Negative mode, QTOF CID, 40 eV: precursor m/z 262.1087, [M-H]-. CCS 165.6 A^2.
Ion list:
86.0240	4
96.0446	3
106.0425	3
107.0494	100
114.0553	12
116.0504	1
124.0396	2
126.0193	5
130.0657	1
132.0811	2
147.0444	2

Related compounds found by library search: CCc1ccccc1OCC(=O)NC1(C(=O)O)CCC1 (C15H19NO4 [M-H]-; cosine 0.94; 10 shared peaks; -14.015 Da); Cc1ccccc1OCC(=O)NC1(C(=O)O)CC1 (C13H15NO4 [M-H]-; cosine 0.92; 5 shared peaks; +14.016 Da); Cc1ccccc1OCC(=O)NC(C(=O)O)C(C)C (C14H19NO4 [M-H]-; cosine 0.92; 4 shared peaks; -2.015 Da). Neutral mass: 263.1158. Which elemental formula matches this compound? C14H17NO4. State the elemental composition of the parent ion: C14H16NO4-. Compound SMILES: Cc1ccccc1OCC(=O)NC1(C(=O)O)CCC1.
